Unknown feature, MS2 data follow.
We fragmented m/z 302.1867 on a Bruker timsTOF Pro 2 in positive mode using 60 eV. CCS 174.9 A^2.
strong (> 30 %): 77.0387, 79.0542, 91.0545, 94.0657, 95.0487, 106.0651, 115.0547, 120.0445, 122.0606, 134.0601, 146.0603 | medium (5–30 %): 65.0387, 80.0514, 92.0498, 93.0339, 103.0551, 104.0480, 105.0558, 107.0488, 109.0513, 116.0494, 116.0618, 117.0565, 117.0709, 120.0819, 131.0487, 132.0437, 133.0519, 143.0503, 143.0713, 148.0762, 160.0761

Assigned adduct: [M+H]+. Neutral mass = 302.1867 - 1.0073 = 301.1794 Da.
Exam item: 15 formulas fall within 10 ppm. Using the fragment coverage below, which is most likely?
C10H23N9S -1.0 ppm, 63%
C17H23N3O2 +1.3 ppm, 95%
C12H24ClN7 +4.2 ppm, 76%
C10H20FN9O +6.4 ppm, 76%
Final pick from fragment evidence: C17H23N3O2, at +1.3 ppm, RDBE 8.
Fragment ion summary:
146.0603 C9H8NO+, loss of C8H16N2O
134.0601 C8H8NO+, loss of C9H16N2O
122.0606 C7H8NO+, loss of C10H16N2O
120.0445 C7H6NO+, loss of C10H18N2O
94.0657 C6H8N+, loss of C11H16N2O2
91.0545 C7H7+, loss of C10H17N3O2
77.0387 C6H5+, loss of C11H19N3O2; phenyl
Spectrum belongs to 2-(cyclopropylmethoxy)-N-{[3-(2-methylpropyl)-1,2,4-oxadiazol-5-yl]methyl}aniline (C17H23N3O2); structure given as CC(C)Cc1noc(CNc2ccccc2OCC2CC2)n1.
